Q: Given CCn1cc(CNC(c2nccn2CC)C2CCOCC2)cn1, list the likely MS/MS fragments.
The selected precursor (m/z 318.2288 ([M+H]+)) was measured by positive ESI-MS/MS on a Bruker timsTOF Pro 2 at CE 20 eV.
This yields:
LARGE (above 30% of base peak): 109.0766 / 193.1342. MEDIUM (5-30%): 97.0766 / 163.1235 / 318.2298. SMALL (below 5%): 175.1236 / 222.1608.
